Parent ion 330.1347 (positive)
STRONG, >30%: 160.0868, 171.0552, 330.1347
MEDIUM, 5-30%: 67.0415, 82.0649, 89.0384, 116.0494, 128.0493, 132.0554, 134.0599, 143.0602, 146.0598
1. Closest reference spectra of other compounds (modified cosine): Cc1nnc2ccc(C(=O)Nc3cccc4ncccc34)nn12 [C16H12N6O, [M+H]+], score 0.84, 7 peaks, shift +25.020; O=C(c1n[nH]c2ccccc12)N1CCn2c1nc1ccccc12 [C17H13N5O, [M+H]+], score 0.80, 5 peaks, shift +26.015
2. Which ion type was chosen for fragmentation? [M+H]+
3. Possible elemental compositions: C19H15N5O (-0.7 ppm), C11H17ClFN9 (-1.6 ppm), C10H21ClFN5O4 (+2.5 ppm), C12H21F2NO7 (-3.6 ppm); 21 CHNOPSFCl formulas within 5 ppm
4. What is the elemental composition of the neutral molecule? C19H15N5O
5. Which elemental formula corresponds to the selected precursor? C19H16N5O+
6. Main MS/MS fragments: 171.0552 C10H7N2O+, 160.0868 C9H10N3+, 143.0602 C9H7N2+, 132.0554 C7H6N3+, 128.0493 C9H6N+
7. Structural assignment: O=C(Nc1cccc2ncccc12)c1ccc2nc(C3CC3)cn2n1
8. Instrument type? Orbitrap ID-X, MSn scans merged into one pseudo-MS2
9. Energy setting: NCE 20/40/45/60 merged
